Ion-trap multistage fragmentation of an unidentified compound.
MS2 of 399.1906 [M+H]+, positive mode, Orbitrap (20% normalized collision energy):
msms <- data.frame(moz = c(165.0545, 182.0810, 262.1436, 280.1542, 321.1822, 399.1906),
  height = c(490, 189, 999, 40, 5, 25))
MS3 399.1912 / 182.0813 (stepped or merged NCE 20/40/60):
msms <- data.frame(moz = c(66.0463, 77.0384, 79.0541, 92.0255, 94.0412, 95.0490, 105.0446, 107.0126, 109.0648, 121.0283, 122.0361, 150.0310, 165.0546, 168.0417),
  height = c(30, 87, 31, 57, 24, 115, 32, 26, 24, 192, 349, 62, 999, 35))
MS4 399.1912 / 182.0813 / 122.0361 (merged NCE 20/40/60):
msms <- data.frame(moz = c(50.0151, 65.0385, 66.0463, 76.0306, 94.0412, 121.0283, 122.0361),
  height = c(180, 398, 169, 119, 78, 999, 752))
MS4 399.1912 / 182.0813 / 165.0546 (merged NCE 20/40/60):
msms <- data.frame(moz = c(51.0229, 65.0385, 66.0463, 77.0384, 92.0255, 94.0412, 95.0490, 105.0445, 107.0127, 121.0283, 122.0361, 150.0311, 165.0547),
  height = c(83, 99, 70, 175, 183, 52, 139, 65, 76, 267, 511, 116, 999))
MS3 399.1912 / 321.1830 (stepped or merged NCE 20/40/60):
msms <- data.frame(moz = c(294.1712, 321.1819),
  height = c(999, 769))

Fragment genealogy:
C22H27N2O5+, minus C13H15NO2 gives C9H12NO3+, minus C2H6NO gives C7H6O2+
C22H27N2O5+, minus C13H15NO2 gives C9H12NO3+, minus H3N gives C9H9O3+
{"formula": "C22H26N2O5", "smiles": "COc1cccc(C(=O)NC2CCCC(OC(=O)Nc3ccccc3)C2)c1OC"}
